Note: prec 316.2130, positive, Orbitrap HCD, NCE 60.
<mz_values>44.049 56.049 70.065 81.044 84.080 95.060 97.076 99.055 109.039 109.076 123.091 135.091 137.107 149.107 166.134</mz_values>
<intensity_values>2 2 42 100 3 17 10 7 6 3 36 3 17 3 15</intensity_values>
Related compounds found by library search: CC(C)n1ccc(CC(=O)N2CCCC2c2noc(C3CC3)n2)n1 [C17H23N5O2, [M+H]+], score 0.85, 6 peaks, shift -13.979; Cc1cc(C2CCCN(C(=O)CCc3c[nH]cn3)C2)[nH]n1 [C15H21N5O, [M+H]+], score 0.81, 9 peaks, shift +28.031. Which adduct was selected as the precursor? [M+H]+. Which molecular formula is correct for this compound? C17H25N5O. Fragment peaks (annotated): 123.091 C7H11N2+; 81.044 C4H5N2+; 70.065 C4H8N+. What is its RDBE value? 8. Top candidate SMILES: CC(C)n1ccc(CC(=O)N2CCCC(c3ccnn3C)C2)n1.
